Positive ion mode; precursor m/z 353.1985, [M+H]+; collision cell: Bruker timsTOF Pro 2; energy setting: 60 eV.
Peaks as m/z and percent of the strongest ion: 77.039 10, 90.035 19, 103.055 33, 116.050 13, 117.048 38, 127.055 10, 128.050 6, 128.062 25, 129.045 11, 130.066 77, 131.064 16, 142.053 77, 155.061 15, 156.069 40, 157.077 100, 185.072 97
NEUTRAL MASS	352.1899
PRECURSOR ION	C20H25N4O2+
FRAGMENTS	185.072 C11H9N2O+, 157.077 C10H9N2+, 156.069 C10H8N2+, 142.053 C9H6N2+, 130.066 C9H8N+
DIAGNOSTIC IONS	77.039 = phenyl
FORMULA	C20H24N4O2
RDBE	11
GROUPS	amide, benzene ring, piperidine, pyrazole
SMILES	Cc1cnn(-c2ccc(C(=O)N3CCC(NC(=O)C4CC4)CC3)cc2)c1
